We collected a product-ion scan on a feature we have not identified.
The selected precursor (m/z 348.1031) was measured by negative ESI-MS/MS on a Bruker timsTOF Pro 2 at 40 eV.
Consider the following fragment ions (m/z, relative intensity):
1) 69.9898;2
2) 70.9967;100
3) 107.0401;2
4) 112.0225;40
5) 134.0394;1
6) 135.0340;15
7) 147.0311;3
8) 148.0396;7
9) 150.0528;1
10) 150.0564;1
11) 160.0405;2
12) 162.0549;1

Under [M-H]-, neutral M equals 348.1031 + 1.0073 = 349.1104 Da.
86 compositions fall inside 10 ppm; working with C16H19N3O4S (+2.1 ppm; RDBE 9).
Top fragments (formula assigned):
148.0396 C8H6NO2-, loss of C8H12N2O2S
135.0340 C7H5NO2-, loss of C9H13N2O2S
112.0225 C5H6NS-, loss of C11H12N2O4
Fragment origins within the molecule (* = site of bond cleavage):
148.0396 *c1ccc(OCC(N)=O)c(*)c1
112.0225 *c1sc(C)nc1C
Taken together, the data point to N-{[4-(carbamoylmethoxy)-3-methoxyphenyl]methyl}-2,4-dimethyl-1,3-thiazole-5-carboxamide (C16H19N3O4S; COc1cc(CNC(=O)c2sc(C)nc2C)ccc1OCC(N)=O).
